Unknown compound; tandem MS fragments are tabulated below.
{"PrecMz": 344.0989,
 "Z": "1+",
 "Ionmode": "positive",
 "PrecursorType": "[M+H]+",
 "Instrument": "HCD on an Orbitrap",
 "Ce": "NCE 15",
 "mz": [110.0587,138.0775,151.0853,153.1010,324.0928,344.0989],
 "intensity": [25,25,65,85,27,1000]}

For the [M+H]+ case the neutral comes to 344.0989 - 1.0073 = 343.0916 Da.
Entry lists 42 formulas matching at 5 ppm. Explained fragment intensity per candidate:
C11H9F4N9 -0.2 ppm, 100%
C13H15F2N5O2S +0.5 ppm, 100%
C12H14FN5O6 -3.5 ppm, 100%
C8H10F5N9O -3.6 ppm, 100%
Equally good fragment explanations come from C13H15F2N5O2S and C11H9F4N9. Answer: C13H15F2N5O2S, with +0.5 ppm error and RDBE 8.
Annotated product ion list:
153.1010 C6H11N5+, loss of C7H5F2O2S
151.0853 C6H9N5+, loss of C7H7F2O2S
Proposed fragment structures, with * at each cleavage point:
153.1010 *N1CCN(c2ncn[nH]2)CC1
151.0853 *N1CCN(c2ncn[nH]2)CC1
Solution: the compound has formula C13H15F2N5O2S and SMILES O=S(=O)(c1cccc(C(F)F)c1)N1CCN(c2ncn[nH]2)CC1.
